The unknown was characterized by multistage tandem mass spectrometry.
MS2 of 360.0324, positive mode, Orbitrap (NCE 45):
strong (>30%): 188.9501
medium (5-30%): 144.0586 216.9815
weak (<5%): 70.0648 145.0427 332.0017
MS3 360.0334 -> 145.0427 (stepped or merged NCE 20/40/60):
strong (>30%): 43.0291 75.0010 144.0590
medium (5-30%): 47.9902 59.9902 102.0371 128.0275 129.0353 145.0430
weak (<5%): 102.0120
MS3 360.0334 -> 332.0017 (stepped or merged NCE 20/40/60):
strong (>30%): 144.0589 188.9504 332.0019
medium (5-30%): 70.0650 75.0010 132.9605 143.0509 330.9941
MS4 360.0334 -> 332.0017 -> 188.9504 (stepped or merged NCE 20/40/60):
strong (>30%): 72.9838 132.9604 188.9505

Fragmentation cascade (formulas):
C14H16Cl2N3O2S+ -(C2H4)-> C12H12Cl2N3O2S+ -(C5H9N3S)-> C7H3Cl2O2+
1. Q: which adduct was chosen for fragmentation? [M+H]+
2. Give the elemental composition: C14H15Cl2N3O2S
3. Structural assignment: CCOc1c(Cl)cc(C(=O)Nc2nnc(C(C)C)s2)cc1Cl
